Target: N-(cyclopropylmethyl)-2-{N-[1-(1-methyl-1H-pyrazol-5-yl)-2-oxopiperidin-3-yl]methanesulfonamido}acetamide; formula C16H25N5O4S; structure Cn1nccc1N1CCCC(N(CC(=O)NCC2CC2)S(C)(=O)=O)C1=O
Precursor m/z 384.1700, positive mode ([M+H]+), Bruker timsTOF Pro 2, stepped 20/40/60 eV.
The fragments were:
masses <- c(82.0657, 110.0723, 136.0879, 148.0876, 150.1031, 165.1141, 177.1146, 179.1093, 193.1094, 205.1092, 207.1248, 228.0806, 233.1042, 234.1120, 285.1022, 304.1777, 305.1855, 339.1496, 384.1705)
heights <- c(9, 14, 6, 5, 38, 40, 17, 29, 100, 54, 58, 5, 8, 44, 49, 50, 84, 5, 78)
